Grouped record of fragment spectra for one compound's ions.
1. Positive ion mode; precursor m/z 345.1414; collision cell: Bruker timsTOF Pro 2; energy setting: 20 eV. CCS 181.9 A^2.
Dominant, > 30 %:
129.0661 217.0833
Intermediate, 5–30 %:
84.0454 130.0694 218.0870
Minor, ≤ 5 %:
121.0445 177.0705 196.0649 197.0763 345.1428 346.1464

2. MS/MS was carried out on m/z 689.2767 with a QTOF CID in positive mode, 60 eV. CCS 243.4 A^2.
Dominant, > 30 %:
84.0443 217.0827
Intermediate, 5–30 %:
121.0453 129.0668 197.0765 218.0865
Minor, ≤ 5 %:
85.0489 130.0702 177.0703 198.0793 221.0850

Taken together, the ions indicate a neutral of 344.1341 from 345.1414 as [M+H]+, 344.1347 from 689.2767 as [2M+H]+.
Formula: C19H18F2N2O2
Fragments: from the [M+H]+ precursor, 217.0833 C14H11F2+; 129.0661 C5H9N2O2+; 84.0454 C4H6NO+
Smiles: O=C1CCC(C(=O)NC(Cc2cccc(F)c2)c2cccc(F)c2)N1
Name: N-[1,2-bis(3-fluorophenyl)ethyl]-5-oxopyrrolidine-2-carboxamide
